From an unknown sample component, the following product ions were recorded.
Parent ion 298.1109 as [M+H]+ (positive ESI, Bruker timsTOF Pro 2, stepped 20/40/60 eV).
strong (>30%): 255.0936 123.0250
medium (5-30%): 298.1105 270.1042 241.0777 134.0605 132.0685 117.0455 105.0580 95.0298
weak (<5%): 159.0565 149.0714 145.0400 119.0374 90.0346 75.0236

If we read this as [M+H]+, the neutral should be 298.1109 - 1.0073 = 297.1036 Da.
Only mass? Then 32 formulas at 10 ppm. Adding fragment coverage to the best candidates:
C12H13F2N5O2 -0.4 ppm, 100%
C13H17FN3O2P -2.1 ppm, 100%
C15H12FN5O +3.5 ppm, 100%
The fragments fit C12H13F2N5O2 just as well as C15H12FN5O, but the true formula is C15H12FN5O (+3.5 ppm, RDBE 12).
My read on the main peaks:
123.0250 C7H4FO+, loss of C8H9N5
95.0298 C6H4F+, loss of C9H9N5O
With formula C15H12FN5O, the structure that explains the spectrum is Cn1nnnc1-c1cccc(NC(=O)c2ccccc2F)c1.
